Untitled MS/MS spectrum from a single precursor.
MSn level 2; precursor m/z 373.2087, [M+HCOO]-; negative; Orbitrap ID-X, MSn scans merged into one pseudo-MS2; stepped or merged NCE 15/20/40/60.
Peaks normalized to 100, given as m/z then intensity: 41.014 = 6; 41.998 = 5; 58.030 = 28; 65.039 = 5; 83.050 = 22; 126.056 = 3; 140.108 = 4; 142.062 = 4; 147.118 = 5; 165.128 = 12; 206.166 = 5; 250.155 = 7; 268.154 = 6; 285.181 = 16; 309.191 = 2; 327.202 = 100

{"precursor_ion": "C16H29N4O6-", "diagnostic_ions": "41.998 = cyanate", "formula": "C15H28N4O4", "class": "Amino acids, peptides, and analogues", "groups": "carboxylic acid; amide; alcohol; guanidine", "name": "Peramivir", "smiles": "CCC(CC)C(NC(C)=O)C1C(N=C(N)N)CC(C(=O)O)C1O"}
